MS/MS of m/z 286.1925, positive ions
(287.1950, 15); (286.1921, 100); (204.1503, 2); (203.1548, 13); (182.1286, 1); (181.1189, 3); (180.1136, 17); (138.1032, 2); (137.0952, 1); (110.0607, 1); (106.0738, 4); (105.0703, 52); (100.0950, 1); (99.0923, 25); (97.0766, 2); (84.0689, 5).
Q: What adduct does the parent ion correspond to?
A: [M+H]+
Q: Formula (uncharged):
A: C17H23N3O
Q: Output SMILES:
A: Cc1cc(CN2CCN(Cc3ccccc3C)CC2)no1
Q: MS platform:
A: Bruker timsTOF Pro 2
Q: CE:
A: 20 eV
